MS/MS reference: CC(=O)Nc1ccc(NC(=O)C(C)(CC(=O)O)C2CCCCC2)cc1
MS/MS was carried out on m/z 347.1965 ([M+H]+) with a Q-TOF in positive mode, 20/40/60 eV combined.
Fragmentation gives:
mz,intensity,formula
107.0608,67,C6H7N2+
109.0765,19,C6H9N2+
109.1015,38,C8H13+
151.0871,75,C8H11N2O+
301.1913,100,C18H25N2O2+
329.1863,65,C19H25N2O3+
